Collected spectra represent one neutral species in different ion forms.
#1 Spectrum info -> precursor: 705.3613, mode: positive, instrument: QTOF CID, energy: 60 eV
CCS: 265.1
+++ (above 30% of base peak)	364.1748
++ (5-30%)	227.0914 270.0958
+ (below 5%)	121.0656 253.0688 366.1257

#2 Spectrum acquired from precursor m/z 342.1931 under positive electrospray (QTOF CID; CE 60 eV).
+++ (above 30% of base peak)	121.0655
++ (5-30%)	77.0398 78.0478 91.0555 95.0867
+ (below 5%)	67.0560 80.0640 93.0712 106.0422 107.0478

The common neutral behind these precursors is 341.1860 from 705.3613 as [2M+Na]+, 341.1858 from 342.1931 as [M+H]+.
Empirical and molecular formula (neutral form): C18H23N5O2. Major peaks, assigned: from the [M+H]+ precursor, 121.0655 C8H9O+; 95.0867 C7H11+; 91.0555 C7H7+; 78.0478 C6H6+; 77.0398 C6H5+. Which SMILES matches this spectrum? C1(C(NC(=O)Nc2ncn(Cc3ccc(OC)cc3)n2)C2CC2)CC1.
